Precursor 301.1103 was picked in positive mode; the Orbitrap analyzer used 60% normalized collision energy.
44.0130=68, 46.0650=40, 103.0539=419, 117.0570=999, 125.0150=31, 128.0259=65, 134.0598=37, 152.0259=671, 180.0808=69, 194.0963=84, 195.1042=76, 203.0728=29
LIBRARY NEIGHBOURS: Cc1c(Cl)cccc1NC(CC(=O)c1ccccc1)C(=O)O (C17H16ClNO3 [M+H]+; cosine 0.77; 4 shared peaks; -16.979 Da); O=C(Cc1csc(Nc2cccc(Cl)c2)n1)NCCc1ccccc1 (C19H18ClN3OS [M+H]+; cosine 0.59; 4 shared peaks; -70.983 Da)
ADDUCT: [M+H]+
NEUTRAL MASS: 300.1029
CANDIDATE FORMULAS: C17H17ClN2O (+0.3 ppm), C12H22F2O2S2 (+0.3 ppm), C14H20O5S (-0.4 ppm), C13H18FN2O3P (-2.9 ppm), C14H18ClFN2O2 (-3.5 ppm); 19 CHNOPSFCl formulas within 5 ppm
FORMULA: C17H17ClN2O
FRAGMENTS: 152.0259 C8H7ClN+, 117.0570 C8H7N+, 103.0539 C8H7+
SMILES: CCN=C1Nc2ccc(Cl)cc2C(C)(c2ccccc2)O1
